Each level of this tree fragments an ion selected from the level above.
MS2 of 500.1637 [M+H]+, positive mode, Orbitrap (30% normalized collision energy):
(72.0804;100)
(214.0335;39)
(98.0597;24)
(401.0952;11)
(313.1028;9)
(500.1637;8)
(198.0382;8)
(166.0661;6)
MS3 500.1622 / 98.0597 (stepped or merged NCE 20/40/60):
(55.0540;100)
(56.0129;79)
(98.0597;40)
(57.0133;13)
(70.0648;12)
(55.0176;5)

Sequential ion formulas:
C23H26F4N3O3S+, minus C18H18F4N2O2S gives C5H8NO+
formula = C23H25F4N3O3S
name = PFI-2
smiles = O=C(C(Cc1cccc(C(F)(F)F)c1)NS(=O)(=O)c1cc(F)c2c(c1)CCNC2)N1CCCC1
